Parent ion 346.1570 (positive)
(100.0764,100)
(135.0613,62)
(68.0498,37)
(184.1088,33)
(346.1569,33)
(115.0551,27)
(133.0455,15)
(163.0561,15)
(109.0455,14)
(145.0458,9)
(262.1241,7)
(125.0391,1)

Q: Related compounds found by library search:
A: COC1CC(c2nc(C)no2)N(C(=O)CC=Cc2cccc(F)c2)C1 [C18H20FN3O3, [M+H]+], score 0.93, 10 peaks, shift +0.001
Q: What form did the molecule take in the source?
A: [M+H]+
Q: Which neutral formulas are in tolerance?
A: C18H20FN3O3 (+2.5 ppm), C14H19N9S (+3.8 ppm), C9H25FN7O2PS (-4.3 ppm), C9H24ClN7O5 (-8.8 ppm), C17H28ClNO2S (-9.3 ppm); 58 CHNOPSFCl formulas within 10 ppm
Q: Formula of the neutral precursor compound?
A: C18H20FN3O3
Q: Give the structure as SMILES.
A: o1nc(C)nc1C1CC(OC)CN1C(=O)CC=Cc1ccccc1F
Q: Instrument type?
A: Bruker timsTOF Pro 2
Q: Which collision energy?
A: stepped 20/40/60 eV
Q: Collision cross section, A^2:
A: 180.8
